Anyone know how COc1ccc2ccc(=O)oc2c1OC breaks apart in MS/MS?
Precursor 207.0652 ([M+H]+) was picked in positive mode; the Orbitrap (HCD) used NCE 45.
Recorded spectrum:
>30%: 118.0409 [C8H6O+], 146.0359 [C9H6O2+], 163.0386 [C9H7O3+], 164.0464 [C9H8O3+], 191.0336 [C10H7O4+], 192.0414 [C10H8O4+]. 5-30%: 149.0229 [C8H5O3+], 207.0652 [C11H11O4+].
